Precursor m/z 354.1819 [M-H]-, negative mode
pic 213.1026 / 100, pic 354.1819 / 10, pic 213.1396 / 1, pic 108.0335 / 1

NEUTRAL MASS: 355.1896
FORMULA: C20H25N3O3
PRECURSOR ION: C20H24N3O3-
GROUPS: urea, benzene ring, pyridine
SMILES: Cc1cccc(Oc2ccc(NC(=O)NC3(C)CCOCC3)cn2)c1C
INSTRUMENT: Orbitrap ID-X
COLLISION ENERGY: NCE 20
